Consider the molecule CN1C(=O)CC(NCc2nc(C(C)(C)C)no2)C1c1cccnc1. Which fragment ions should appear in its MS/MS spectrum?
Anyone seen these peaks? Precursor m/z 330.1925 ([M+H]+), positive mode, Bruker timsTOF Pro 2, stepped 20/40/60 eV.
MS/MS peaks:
204.1141; 100
330.1929; 57
175.0873; 38
118.0660; 22
147.0911; 19
117.0581; 14
145.0767; 13
173.0717; 11
162.1032; 10
132.0691; 9
91.0552; 7
131.0623; 7
130.0661; 6
CCS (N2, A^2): 182.5
